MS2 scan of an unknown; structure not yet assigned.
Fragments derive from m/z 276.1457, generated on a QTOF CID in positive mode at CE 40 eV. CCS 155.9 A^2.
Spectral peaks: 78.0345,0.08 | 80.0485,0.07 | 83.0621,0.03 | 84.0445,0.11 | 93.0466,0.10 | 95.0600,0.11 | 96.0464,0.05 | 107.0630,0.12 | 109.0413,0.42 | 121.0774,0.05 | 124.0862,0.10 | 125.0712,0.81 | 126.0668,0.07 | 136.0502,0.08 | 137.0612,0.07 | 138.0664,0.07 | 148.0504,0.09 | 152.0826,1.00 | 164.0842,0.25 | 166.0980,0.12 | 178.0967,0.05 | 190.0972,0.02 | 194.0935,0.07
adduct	[M+H]+
precursor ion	C13H18N5O2+
formula	C13H17N5O2
rdbe	8
smiles	COc1ccnc(N2CCOC(Cn3cccn3)C2)n1
